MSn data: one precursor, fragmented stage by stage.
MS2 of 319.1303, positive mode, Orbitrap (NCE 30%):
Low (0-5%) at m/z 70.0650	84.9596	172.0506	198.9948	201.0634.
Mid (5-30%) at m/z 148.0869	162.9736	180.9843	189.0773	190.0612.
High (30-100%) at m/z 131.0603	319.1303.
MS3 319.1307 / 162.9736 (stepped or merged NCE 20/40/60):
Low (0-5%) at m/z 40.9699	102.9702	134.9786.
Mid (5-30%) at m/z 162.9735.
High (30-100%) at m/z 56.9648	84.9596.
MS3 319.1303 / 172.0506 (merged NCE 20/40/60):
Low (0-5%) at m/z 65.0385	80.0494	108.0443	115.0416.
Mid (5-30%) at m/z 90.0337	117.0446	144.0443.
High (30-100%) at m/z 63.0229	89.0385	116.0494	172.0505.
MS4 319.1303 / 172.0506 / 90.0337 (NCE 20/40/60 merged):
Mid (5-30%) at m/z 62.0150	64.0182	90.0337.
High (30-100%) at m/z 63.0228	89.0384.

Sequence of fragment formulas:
C17H15N6O+, minus C8H9N3 gives C9H6N3O+
- By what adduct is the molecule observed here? [M+H]+
- Formula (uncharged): C17H14N6O
- Tentative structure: O=C(NCc1nc2ccccc2[nH]1)c1cc(-c2ccncc2)n[nH]1
